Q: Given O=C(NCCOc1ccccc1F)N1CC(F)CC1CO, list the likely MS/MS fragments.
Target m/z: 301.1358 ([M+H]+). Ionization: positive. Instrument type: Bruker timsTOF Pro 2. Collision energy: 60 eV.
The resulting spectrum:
strong (>30%): 82.066 [C5H8N+] 102.072 [C5H9FN+]
medium (5-30%): 120.082 [C5H11FNO+] 80.049 [C5H6N+] 95.030 91.054 [C7H7+] 67.042 [C4H5N+]
weak (<5%): 109.046
